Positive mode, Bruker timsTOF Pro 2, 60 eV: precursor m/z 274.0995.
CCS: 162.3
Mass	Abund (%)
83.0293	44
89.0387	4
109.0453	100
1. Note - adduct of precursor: [M+H]+
2. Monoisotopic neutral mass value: 273.0914
3. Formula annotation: C14H12FN3O2
4. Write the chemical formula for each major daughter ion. 109.0453 C7H6F+, 89.0387 C7H5+
5. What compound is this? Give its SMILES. Cc1occc1-c1nnc(NCc2ccc(F)cc2)o1
